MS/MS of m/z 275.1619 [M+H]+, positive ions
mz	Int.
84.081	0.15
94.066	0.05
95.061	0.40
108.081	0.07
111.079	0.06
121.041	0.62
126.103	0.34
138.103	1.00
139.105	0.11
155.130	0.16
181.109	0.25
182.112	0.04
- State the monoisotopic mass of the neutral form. 274.1542
- Identify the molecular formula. C13H18N6O
- Enter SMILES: O=C(NCc1nnc(C(C)C)n1C)Nc1ccncc1
- MS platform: Bruker timsTOF Pro 2
- Which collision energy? 40 eV
- CCS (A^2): 170.3
